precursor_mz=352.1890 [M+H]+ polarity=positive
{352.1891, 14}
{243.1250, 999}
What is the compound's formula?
C18H21N7O
Fragmentation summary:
243.1250 C13H15N4O+
Proposed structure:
Cn1nnc2ccc(C(=O)N3CCCC3Cn3cc(C4CC4)nn3)cc21
Instrument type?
Bruker timsTOF Pro 2
CE:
20 eV
CCS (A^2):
188.2
